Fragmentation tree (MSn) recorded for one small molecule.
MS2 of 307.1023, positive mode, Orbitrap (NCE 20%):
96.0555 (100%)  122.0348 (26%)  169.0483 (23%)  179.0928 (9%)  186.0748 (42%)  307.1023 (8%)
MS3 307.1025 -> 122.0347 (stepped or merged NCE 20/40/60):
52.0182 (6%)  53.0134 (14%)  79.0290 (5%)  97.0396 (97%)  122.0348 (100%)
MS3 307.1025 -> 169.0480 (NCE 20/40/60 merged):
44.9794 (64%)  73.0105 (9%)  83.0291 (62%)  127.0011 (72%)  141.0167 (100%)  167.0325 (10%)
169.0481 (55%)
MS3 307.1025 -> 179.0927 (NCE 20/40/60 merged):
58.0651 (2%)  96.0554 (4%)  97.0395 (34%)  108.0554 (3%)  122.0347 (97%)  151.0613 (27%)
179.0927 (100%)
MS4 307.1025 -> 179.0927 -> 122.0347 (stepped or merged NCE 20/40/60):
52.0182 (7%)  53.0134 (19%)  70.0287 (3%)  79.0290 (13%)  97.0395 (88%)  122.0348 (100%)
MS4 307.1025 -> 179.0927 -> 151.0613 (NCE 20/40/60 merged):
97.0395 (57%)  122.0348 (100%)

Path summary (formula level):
C14H16FN4OS+ -(C9H12FNS)-> C5H4N3O+
C14H16FN4OS+ -(C5H6N4O)-> C9H10FS+
C14H16FN4OS+ -(C6H5FS)-> C8H11N4O+ -(C3H7N)-> C5H4N3O+
C14H16FN4OS+ -(C6H5FS)-> C8H11N4O+ -(C2H4)-> C6H7N4O+
Precursor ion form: [M+H]+. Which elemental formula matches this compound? C14H15FN4OS. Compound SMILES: O=C(NCCCSc1ccc(F)cc1)Nc1ncccn1.
